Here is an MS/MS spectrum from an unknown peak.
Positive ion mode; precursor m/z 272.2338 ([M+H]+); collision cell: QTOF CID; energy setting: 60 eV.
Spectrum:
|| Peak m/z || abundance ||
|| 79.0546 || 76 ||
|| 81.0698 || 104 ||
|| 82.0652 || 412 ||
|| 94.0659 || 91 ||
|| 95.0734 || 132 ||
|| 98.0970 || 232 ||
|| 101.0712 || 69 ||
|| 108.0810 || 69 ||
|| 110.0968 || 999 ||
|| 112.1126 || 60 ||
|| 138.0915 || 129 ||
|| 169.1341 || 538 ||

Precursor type [M+H]+; M(neutral) = 272.2338 - 1.0073 = 271.2265 Da.
Lone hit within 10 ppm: C14H29N3O2; error +2.0 ppm; RDBE 2.
Sub-formulas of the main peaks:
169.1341 C9H17N2O+, loss of C5H13NO
138.0915 C8H12NO+, loss of C6H18N2O
110.0968 C7H12N+, loss of C7H18N2O2
98.0970 C6H12N+, loss of C8H18N2O2
95.0734 C6H9N+, loss of C8H21N2O2
82.0652 C5H8N+, loss of C9H22N2O2
81.0698 C6H9+, loss of C8H21N3O2
Pretty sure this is CCC(O)CN(C)CC1CCN(CC(=O)NC)CC1 - formula checks out as C14H29N3O2.
Without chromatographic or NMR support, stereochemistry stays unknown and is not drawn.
